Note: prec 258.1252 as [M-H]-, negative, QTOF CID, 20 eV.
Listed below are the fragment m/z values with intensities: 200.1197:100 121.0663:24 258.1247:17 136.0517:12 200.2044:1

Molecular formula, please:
C14H17N3O2
Identify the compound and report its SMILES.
Cc1cc(C)cc(OCC(=O)Nc2cc(C)n[nH]2)c1
